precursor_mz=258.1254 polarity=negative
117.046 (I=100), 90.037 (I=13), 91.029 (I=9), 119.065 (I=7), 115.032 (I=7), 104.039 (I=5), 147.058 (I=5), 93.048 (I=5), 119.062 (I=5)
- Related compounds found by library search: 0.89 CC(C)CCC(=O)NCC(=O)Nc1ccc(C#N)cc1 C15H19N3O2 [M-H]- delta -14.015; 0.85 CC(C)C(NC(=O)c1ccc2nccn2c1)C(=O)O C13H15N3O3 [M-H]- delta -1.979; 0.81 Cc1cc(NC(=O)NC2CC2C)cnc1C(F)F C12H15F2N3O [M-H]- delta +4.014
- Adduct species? [M-H]-
- Which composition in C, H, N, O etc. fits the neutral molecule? C14H17N3O2
- What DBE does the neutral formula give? 8
- Identify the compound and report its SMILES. O=C(NCC(O)C1CCC1)c1ccc2nccn2c1
- Instrument: Bruker timsTOF Pro 2
- CE: 60 eV
- CCS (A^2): 163.8
